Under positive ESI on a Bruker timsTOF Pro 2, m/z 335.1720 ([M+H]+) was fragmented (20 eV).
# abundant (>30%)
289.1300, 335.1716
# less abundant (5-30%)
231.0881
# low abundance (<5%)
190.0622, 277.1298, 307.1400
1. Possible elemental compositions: C16H28ClFN2S (+0.4 ppm), C16H22N4O4 (+1.9 ppm), C16H27FO4S (+9.9 ppm); 34 CHNOPSFCl formulas within 10 ppm
2. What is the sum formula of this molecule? C16H22N4O4
3. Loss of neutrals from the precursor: C2H6O (ethanol) to 289.1300
4. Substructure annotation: ester; tertiary amine; morpholine; pyrazole; pyrimidine
5. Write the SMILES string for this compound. CCOC(=O)c1c(C)nn2c(=O)cc(CN3CCOCC3C)[nH]c12
